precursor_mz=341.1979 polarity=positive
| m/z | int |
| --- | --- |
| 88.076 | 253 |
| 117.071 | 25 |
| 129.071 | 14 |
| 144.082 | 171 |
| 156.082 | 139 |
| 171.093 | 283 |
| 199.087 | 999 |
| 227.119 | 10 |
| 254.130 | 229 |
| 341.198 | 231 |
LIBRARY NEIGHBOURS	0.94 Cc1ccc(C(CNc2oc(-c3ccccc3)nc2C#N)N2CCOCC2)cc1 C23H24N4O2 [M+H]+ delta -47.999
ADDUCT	[M+H]+
FORMULA	C19H24N4O2
NEUTRAL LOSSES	C4H9NO (morpholine) to 254.130
SMILES	C1COCCN1C(CNc1oc(CC)nc1C#N)c1ccc(C)cc1
INSTRUMENT	Bruker timsTOF Pro 2
COLLISION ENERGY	20 eV
CCS	185.1
